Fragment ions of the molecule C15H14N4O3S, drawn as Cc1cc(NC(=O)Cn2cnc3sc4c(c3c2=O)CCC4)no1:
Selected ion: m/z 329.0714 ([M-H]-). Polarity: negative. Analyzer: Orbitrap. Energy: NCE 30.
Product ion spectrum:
97.040	100	C4H5N2O-
171.057	5
191.029	47	C9H7N2OS-
205.044	4	C10H9N2OS-
231.024	3	C11H7N2O2S-
